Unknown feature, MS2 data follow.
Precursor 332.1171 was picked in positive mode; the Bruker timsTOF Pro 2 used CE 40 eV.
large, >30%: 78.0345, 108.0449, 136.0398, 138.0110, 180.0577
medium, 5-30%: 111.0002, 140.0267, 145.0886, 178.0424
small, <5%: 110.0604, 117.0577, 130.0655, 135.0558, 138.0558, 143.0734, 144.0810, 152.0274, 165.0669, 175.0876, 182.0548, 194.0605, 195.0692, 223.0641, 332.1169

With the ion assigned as [M+H]+, the free molecule has mass 332.1171 - 1.0073 = 331.1098.
Mass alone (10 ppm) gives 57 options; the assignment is C17H18ClN3O2, error +3.2 ppm, RDBE 10.
My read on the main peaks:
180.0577 C10H11ClN+, loss of C7H8N2O2
138.0110 C7H5ClN+, loss of C10H14N2O2
136.0398 C7H6NO2+, loss of C10H13ClN2
108.0449 C6H6NO+, loss of C11H13ClN2O
78.0345 C5H4N+, loss of C12H15ClN2O2
Substructures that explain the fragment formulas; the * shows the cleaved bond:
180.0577 *C1CCN(c2ccc(Cl)cc2)C1
136.0398 *C(=O)c1ncccc1OC
108.0449 *c1ncccc1OC
78.0345 *c1cccnc1*
Compound: N-[1-(4-chlorophenyl)pyrrolidin-3-yl]-3-methoxypyridine-2-carboxamide. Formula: C17H18ClN3O2. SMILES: COc1cccnc1C(=O)NC1CCN(c2ccc(Cl)cc2)C1.
